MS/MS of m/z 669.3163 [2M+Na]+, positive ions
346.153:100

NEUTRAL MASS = 323.1634
FORMULA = C19H21N3O2
FRAGMENTS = 346.153 C19H21N3NaO2+
RDBE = 11
INSTRUMENT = Bruker timsTOF Pro 2
COLLISION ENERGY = 60 eV
CCS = 259.1
